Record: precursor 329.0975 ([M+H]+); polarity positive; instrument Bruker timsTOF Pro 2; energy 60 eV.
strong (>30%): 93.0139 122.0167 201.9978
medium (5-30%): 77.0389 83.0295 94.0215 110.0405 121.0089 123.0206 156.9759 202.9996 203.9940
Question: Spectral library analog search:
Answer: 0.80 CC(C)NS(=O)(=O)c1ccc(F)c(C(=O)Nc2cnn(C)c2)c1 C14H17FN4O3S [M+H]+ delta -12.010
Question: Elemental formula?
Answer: C14H17FN2O4S
Question: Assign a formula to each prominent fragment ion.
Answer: 201.9978 C7H5FNO3S+; 122.0167 C7H3FO+; 93.0139 C6H2F+
Question: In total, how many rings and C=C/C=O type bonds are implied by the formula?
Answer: 7
Question: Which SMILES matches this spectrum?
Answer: NS(=O)(=O)c1ccc(F)c(C(=O)N2CCCC23CCOC3)c1
